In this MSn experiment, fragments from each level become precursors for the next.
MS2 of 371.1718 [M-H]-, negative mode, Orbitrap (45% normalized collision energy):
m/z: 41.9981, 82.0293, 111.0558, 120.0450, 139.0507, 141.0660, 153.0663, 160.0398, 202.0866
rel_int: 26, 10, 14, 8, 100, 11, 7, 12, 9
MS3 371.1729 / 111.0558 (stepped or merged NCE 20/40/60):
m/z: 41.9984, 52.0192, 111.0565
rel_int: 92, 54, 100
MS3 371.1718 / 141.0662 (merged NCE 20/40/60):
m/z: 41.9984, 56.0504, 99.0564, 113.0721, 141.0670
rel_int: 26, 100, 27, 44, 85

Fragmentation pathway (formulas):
C19H23N4O4-, minus C14H16N2O3 gives C5H7N2O-
C19H23N4O4-, minus C13H14N2O2 gives C6H9N2O2-
formula: C19H24N4O4
smiles: CC(C)C(NC(=O)c1ccccc1)C(=O)NCc1cc(=O)n(C)c(=O)n1C
